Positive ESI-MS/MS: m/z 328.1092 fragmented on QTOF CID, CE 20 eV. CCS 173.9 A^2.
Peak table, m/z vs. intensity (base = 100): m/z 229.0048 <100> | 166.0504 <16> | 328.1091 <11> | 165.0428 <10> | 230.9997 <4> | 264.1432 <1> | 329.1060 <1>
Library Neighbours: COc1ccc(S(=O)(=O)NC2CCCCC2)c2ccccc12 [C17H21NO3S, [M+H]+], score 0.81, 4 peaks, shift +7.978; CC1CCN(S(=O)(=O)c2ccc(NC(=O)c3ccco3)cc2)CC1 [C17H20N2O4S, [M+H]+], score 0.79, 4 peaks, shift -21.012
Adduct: [M+Na]+
Neutral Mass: 305.1198
Formula: C15H19N3O2S
Name: N-(quinolin-8-yl)azepane-1-sulfonamide
Smiles: O=S(=O)(Nc1cccc2cccnc12)N1CCCCCC1
